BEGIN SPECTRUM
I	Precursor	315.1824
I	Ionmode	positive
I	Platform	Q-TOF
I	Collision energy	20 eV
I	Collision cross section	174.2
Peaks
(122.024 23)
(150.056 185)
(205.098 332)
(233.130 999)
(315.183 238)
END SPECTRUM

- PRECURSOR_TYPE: [M+H]+
- Elemental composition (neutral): C17H22N4O2
- Compound: 2-ethoxy-3-{2-[(4-methyl-1H-pyrazol-1-yl)methyl]pyrrolidine-1-carbonyl}pyridine
- Connectivity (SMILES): C1(Cn2cc(C)cn2)CCCN1C(=O)c1cccnc1OCC
